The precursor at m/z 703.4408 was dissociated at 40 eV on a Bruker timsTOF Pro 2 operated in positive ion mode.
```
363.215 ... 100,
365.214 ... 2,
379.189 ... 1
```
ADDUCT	[2M+Na]+
FORMULA	C20H28N4O
FRAGMENTS	363.215 C20H28N4NaO+
